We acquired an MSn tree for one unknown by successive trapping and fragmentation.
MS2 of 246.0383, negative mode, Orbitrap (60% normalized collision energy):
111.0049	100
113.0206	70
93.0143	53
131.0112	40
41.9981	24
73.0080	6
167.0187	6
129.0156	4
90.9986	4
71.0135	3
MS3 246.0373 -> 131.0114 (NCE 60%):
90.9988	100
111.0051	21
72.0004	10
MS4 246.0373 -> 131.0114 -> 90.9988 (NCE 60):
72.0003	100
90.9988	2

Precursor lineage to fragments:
C10H7F3NO3- -(C4H5NO3)-> C6H2F3- -(F2H2)-> C6F-
Question: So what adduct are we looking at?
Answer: [M-H]-
Question: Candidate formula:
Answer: C10H8F3NO3
Question: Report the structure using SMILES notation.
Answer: CC(NC(=O)c1ccc(F)c(F)c1F)C(=O)O
